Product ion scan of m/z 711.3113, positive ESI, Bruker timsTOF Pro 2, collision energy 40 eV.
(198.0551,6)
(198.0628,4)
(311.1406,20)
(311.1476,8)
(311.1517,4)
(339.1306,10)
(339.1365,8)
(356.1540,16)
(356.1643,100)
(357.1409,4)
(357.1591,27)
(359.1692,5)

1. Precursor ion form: [2M+H]+
2. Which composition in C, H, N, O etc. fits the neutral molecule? C19H21N3O4
3. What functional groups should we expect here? amide; methoxy; benzene ring; pyridine; pyrrolidine
4. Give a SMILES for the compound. COCC1(C(N)=O)CCCN1C(=O)c1ccc(Oc2ccccc2)nc1
